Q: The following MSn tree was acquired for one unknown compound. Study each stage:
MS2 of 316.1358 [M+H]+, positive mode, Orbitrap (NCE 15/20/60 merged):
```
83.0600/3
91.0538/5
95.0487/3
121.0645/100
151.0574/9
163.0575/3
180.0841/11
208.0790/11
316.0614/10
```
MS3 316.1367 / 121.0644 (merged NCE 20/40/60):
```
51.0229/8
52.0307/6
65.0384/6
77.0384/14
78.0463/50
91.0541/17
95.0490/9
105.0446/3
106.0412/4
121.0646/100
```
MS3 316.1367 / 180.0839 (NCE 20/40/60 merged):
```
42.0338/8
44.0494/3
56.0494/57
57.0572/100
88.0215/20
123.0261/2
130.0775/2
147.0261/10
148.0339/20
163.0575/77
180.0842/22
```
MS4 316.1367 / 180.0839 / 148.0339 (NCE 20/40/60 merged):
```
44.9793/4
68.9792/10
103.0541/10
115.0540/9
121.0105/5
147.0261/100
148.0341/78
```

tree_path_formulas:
C18H22NO2S+, minus C10H13NOS gives C8H9O+
C18H22NO2S+, minus C8H8O2 gives C10H14NS+, minus CH6N gives C9H8S+
- Which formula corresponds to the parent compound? C18H21NO2S
- Resolved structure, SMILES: COc1ccc(CNC(=O)C(C)Sc2ccc(C)cc2)cc1
- Which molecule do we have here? N-(4-methoxybenzyl)-2-[(4-methylphenyl)sulfanyl]propanamide
